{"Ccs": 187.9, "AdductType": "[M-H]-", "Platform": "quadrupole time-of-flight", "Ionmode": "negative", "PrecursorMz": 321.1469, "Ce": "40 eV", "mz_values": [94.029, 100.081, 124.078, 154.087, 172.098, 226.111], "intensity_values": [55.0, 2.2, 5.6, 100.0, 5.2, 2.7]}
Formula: C16H22N2O5
Fragments: 154.087 C8H12NO2-, 124.078 C7H10NO-, 94.029 C5H4NO-
Groups: carboxylic acid; amide; pyridine
Smiles: O=c1ccccn1CCC(=O)N(CCC(=O)O)C1CCOCC1
